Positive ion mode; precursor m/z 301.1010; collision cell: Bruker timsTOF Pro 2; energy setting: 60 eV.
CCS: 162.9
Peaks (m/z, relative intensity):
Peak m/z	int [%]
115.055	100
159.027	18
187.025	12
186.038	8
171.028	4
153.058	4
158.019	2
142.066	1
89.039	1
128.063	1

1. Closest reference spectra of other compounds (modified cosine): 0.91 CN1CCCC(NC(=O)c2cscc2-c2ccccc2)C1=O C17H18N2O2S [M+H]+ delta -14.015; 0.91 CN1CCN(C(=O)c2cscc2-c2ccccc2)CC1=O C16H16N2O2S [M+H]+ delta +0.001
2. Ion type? [M+H]+
3. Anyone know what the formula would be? C16H16N2O2S
4. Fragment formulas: 186.038 C11H8NS+, 171.028 C11H7S+, 159.027 C10H7S+
5. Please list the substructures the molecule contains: amide; benzene ring; thiophene
6. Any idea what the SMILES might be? s1cc(C(=O)NC2CN(C(C)=O)C2)c(-c2ccccc2)c1
